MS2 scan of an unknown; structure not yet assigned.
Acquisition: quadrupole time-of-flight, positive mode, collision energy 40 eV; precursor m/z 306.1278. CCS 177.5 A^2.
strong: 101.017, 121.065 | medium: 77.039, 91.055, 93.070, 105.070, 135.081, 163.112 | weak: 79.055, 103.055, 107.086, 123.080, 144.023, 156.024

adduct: [M+H]+
diagnostic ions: 91.055 = benzyl/tropylium, 77.039 = phenyl
formula: C15H19N3O2S
groups: amide, benzene ring
smiles: CCCOc1cc(C)ccc1CNC(=O)c1snnc1C
